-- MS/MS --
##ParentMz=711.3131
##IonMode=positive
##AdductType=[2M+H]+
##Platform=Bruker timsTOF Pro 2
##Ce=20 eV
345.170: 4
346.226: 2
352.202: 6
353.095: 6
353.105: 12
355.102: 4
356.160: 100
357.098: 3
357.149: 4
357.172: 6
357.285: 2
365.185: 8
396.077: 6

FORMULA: C19H21N3O4
FRAGMENTS: 356.160 C19H22N3O4+
